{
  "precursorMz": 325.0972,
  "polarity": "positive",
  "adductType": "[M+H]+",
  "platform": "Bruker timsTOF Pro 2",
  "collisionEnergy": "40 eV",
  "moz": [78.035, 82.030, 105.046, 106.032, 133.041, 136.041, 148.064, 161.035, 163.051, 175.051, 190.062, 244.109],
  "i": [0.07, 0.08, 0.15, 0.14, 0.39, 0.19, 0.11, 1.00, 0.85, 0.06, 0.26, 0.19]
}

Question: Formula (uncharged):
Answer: C13H16N4O4S
Question: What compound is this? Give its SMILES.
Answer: N1(C(=O)c2cnc3onc(C)c3c2)CCCC(S(N)(=O)=O)C1
